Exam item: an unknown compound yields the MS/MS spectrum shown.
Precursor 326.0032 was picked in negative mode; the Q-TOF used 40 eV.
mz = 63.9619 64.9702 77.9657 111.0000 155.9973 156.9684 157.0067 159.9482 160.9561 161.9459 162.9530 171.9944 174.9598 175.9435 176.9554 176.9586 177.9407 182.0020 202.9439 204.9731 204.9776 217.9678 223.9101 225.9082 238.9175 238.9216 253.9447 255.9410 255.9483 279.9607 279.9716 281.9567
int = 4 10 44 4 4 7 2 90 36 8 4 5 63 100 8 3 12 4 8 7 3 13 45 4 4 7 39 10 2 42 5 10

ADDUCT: [M-H]-
FORMULA: C11H15Cl2NO4S
SMILES: CCC(CO)NS(=O)(=O)c1ccc(Cl)c(Cl)c1OC
NAME: 3,4-dichloro-N-(1-hydroxybutan-2-yl)-2-methoxybenzene-1-sulfonamide
